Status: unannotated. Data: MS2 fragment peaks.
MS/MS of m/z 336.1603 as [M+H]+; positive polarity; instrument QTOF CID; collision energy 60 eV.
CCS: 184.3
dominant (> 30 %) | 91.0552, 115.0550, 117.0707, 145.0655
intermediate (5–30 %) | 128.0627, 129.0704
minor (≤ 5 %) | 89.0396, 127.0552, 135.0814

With [M+H]+ as the ion type, we get M = 336.1603 - 1.0073 = 335.1530.
Candidates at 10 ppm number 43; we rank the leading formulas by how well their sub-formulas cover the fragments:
C14H21N7OS +0.6 ppm, 100%
C18H22FNO4 -0.8 ppm, 100%
C21H21NO3 +2.6 ppm, 100%
C16H22ClN5O +5.2 ppm, 100%
C15H22N5O2P +5.7 ppm, 100%
Result: C21H21NO3 (+2.6 ppm, RDBE 12). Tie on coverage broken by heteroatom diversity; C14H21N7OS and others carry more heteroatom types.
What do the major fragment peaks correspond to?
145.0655 C10H9O+, loss of C11H13NO2
129.0704 C10H9+, loss of C11H13NO3
128.0627 C10H8+, loss of C11H14NO3
127.0552 C10H7+, loss of C11H15NO3
117.0707 C9H9+, loss of C12H13NO3
115.0550 C9H7+, loss of C12H15NO3
91.0552 C7H7+, loss of C14H15NO3; benzyl/tropylium
Identification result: rac-(3R,4R)-1-(2,3-dihydro-1H-indene-5-carbonyl)-4-phenylpyrrolidine-3-carboxylic acid (C21H21NO3) with SMILES O=C(O)C1CN(C(=O)c2ccc3c(c2)CCC3)CC1c1ccccc1.
